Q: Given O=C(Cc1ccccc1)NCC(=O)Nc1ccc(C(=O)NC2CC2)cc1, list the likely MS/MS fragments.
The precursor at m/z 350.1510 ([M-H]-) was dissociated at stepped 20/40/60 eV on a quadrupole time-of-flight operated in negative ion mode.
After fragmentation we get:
mz: 350.1515, 232.1091, 175.0878, 174.0561, 149.0719, 148.0640, 147.0565, 92.0508
Int.: 9, 100, 20, 4, 4, 4, 3, 13
label: C20H20N3O3-, C12H14N3O2-, C10H11N2O-, C10H8NO2-, C8H9N2O-, C8H8N2O-, C8H7N2O-, C6H6N-
CCS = 200.0
